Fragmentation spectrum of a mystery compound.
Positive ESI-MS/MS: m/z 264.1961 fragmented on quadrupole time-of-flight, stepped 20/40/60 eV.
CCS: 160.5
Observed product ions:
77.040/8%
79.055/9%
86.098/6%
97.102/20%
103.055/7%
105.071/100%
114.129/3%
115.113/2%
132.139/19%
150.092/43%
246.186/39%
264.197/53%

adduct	[M+H]+
formula	C16H25NO2
groups	amide, alcohol, benzene ring
smiles	Cc1ccccc1CC(=O)NC(CCO)C(C)(C)C
